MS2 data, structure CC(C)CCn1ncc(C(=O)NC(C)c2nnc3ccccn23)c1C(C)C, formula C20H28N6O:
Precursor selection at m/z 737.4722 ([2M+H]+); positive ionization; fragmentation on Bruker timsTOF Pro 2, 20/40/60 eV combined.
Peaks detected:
strong (>30%): 369.2401 [C20H29N6O+] 207.1494 [C12H19N2O+]
weak (<5%): 146.0713 [C8H8N3+] 120.0556 [C6H6N3+]
